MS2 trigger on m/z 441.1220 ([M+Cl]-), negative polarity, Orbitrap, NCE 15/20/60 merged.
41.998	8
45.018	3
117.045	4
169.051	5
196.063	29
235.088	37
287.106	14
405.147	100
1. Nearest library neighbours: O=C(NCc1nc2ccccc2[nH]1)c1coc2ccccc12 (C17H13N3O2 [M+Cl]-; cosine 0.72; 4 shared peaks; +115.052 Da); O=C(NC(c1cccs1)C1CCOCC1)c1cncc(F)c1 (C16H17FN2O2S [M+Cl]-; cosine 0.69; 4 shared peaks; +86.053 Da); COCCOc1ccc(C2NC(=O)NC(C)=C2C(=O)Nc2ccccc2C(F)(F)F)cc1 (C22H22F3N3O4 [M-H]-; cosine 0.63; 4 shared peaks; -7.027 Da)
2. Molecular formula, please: C24H18N6O
3. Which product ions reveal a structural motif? 41.998 = cyanate
4. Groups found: amide, benzene ring, pyridine
5. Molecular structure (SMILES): Cc1ccccc1C(=O)Nc1ccc(-c2ccc3nnc(-c4ccccn4)n3n2)cc1
